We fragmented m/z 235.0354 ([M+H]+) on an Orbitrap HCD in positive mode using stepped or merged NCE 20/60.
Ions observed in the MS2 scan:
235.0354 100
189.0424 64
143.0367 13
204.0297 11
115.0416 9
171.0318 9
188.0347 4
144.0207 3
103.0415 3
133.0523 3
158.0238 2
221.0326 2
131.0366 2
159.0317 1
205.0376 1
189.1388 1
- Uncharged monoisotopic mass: 234.0277
- What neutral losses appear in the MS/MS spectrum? NO2 (a nitro radical) to 189.0424
- Which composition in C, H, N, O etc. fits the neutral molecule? C10H6N2O5
- Functional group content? carboxylic acid; nitro; benzene ring; pyridine
- Translate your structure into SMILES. O=C(O)c1c[nH]c2c([N+](=O)[O-])cccc2c1=O
